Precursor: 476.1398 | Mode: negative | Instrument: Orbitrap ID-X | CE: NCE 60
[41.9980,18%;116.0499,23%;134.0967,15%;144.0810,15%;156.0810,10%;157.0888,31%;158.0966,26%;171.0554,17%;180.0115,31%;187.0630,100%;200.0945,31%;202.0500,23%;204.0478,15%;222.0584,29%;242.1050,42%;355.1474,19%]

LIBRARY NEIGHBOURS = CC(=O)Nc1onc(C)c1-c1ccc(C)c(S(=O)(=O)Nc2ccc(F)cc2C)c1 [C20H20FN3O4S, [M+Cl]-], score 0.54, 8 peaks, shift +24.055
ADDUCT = [M+Cl]-
NEUTRAL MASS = 441.1722
CANDIDATE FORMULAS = C17H32ClN3O6S (+0.8 ppm), C23H24FN3O5 (+0.9 ppm), C19H37ClNO2PS2 (+2.7 ppm), C14H30ClF2N3O8 (+3.3 ppm), C23H27N3O4S (-4.1 ppm); 91 CHNOPSFCl formulas within 5 ppm
FORMULA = C23H27N3O4S
FRAGMENTS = 222.0584 C11H12NO2S-, 204.0478 C11H10NOS-, 180.0115 C8H6NO2S-, 158.0966 C11H12N-, 157.0888 C11H11N-, 134.0967 C9H12N-, 116.0499 C8H6N-, 41.9980 CNO-
SMILES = CCc1noc(NC(C)=O)c1-c1ccc(C)c(S(=O)(=O)Nc2c(C)cc(C)cc2C)c1
NAME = N-(3-ETHYL-4-{4-METHYL-3-[(2,4,6-TRIMETHYLPHENYL)SULFAMOYL]PHENYL}-1,2-OXAZOL-5-YL)ACETAMIDE
